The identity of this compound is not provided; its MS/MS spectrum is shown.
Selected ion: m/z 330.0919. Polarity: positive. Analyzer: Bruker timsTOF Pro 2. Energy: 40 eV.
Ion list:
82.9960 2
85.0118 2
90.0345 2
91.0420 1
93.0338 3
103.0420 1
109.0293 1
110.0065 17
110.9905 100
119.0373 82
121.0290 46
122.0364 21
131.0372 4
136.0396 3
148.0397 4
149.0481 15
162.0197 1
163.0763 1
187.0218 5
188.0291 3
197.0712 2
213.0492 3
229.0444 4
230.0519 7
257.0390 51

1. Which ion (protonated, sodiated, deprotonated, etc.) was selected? [M+H]+
2. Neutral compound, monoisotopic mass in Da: 329.0834
3. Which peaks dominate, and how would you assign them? 110.9905 C5H3OS+; 110.0065 C5H4NS+; 93.0338 C6H5O+
4. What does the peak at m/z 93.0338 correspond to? C6H5O+
5. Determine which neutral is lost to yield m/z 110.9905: C11H13N3O2
6. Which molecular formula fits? C16H15N3O3S
7. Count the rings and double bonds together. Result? 11
8. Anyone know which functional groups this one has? amide, benzene ring, thiophene
9. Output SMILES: CC(C)Oc1ccc(-c2nonc2NC(=O)c2cccs2)cc1
